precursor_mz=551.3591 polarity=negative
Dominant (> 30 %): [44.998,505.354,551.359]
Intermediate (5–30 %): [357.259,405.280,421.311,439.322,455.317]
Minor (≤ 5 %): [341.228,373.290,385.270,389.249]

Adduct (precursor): [M+HCOO]-. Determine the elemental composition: C30H50O6. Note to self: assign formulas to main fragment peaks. 505.354 C30H49O6-, 455.317 C29H43O4-, 439.322 C29H43O3-, 421.311 C29H41O2-, 405.280 C28H37O2-. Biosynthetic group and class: Terpenoids / Triterpenoids / Oleanane triterpenoids. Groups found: alcohol. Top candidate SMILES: CC1(C)CC2C3=CCC4C5(C)CCC(O)C(C)(CO)C5CCC4(C)C3(C)CC(O)C2(CO)C(O)C1O. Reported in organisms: Gymnema sylvestre, Camellia sasanqua, Camellia oleifera, Aesculus indica and others. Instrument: Orbitrap ID-X. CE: merged NCE 20/30/60.
